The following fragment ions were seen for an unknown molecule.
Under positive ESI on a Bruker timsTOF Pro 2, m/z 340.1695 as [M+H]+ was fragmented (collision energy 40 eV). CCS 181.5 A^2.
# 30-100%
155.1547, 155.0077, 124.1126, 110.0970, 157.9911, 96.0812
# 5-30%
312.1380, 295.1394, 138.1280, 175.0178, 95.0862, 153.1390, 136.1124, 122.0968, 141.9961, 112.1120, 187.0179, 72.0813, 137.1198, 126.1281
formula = C16H25N3O3S
groups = tertiary amine; sulfonamide; pyridine; piperidine
smiles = O=S(=O)(c1cnccc1OCC)N1CCCC2CN(C)CCC21
name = 1-[(4-ethoxypyridin-3-yl)sulfonyl]-6-methyl-decahydro-1,6-naphthyridine
